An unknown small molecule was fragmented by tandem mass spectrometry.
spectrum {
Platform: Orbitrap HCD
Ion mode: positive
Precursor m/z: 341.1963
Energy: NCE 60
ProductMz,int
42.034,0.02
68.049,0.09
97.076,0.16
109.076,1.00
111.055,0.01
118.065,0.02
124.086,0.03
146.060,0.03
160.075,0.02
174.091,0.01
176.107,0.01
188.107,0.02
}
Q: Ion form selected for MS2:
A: [M+H]+
Q: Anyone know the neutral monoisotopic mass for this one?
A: 340.1899
Q: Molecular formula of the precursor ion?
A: C19H25N4O2+
Q: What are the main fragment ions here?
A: 146.060 C9H8NO+; 109.076 C6H9N2+; 97.076 C5H9N2+
Q: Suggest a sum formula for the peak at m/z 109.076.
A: C6H9N2+
Q: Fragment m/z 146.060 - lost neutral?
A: C10H17N3O
Q: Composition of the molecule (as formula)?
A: C19H24N4O2
Q: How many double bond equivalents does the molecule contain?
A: 10
Q: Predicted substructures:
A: amide; benzene ring; indole; pyrazole
Q: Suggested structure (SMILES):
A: O(CC(=O)NCc1c(C)n[nH]c1C)c1cccc2c1ccn2C(C)C
